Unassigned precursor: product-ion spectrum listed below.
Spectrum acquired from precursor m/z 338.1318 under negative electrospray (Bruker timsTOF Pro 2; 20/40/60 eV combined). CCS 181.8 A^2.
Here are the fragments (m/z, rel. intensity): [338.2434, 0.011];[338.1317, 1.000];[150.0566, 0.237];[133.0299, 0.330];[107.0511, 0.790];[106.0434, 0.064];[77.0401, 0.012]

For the [M-H]- case the neutral comes to 338.1318 + 1.0073 = 339.1391 Da.
Only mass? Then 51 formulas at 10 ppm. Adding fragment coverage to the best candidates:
C12H18FN9S +0.3 ppm, 100%
C19H18FN3O2 +2.3 ppm, 100%
C11H17N9O4 -3.8 ppm, 100%
On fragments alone C19H18FN3O2 and C11H17N9O4 are a draw. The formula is C19H18FN3O2 (+2.3 ppm, RDBE 12).
Main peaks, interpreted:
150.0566 C8H8NO2-, loss of C11H9FN2
133.0299 C8H5O2-, loss of C11H12FN3
Here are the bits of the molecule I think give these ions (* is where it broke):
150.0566 *NC(=O)Cc1ccccc1O
133.0299 *C(=O)Cc1ccccc1O
Final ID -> c1(O)ccccc1CC(=O)NCCc1ccn(-c2ccc(F)cc2)n1 | C19H18FN3O2
